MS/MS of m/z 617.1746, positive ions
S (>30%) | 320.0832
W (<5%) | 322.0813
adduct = [2M+Na]+
neutral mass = 297.0936
formula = C16H15N3OS
instrument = Bruker timsTOF Pro 2
collision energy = stepped 20/40/60 eV
ccs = 251.4
